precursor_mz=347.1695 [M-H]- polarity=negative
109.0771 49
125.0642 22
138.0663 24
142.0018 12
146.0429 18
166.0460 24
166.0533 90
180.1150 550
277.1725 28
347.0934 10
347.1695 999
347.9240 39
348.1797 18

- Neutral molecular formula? C15H23F3N4O2
- Name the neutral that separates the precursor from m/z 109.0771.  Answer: C9H13F3N2O2
- Output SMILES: Cc1noc(CC2CCCN(C(=O)NC(C(C)C)C(F)(F)F)C2)n1
- Instrument: Bruker timsTOF Pro 2
- Which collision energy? 20 eV
- CCS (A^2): 181.0
